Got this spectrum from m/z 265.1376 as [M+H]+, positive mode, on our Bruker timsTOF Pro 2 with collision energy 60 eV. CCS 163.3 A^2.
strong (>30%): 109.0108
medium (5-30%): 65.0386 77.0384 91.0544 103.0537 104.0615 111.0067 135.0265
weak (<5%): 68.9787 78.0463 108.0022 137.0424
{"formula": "C14H20N2OS", "groups": "urea; thioether; benzene ring", "smiles": "O=C(NCCSc1ccccc1)NC1CCCC1"}
